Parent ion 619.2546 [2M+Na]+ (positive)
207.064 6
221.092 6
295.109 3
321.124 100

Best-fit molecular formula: C17H18N2O3. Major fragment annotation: 221.092 C11H13N2O3+. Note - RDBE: 10. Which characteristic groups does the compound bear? amide, benzene ring, pyridine. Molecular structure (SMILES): Cc1ccc(C(=O)N(C)CC2COc3ccccc3O2)cn1. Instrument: Bruker timsTOF Pro 2. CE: 40 eV.
